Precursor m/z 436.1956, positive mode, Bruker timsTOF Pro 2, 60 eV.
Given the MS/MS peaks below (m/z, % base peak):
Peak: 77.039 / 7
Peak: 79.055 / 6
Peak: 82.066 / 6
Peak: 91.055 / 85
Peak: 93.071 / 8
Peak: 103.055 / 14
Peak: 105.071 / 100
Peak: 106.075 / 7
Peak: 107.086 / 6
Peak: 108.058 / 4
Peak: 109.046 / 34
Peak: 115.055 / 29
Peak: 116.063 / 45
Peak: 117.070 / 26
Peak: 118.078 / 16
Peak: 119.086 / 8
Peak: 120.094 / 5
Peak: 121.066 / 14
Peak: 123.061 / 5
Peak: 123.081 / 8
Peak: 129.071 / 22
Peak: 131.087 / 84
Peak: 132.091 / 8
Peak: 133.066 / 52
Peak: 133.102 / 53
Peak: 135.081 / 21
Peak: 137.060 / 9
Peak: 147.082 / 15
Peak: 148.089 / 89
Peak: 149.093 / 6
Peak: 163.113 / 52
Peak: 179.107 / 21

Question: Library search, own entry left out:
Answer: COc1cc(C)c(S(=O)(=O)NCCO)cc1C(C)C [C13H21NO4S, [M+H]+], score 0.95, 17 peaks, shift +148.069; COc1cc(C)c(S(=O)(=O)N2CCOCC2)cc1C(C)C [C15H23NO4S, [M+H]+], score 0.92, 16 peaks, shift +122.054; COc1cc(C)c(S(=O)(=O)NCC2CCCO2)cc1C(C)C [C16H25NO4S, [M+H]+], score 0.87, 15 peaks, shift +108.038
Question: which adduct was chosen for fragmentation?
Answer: [M+H]+
Question: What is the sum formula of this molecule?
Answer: C23H30FNO4S
Question: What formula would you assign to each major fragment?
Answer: 123.061 C8H8F+; 118.078 C9H10+; 117.070 C9H9+; 109.046 C7H6F+; 82.066 C5H8N+
Question: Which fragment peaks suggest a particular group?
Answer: 109.046 = fluorobenzyl
Question: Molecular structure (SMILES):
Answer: COc1cc(C)c(S(=O)(=O)N2CCC(CO)(Cc3ccc(F)cc3)C2)cc1C(C)C
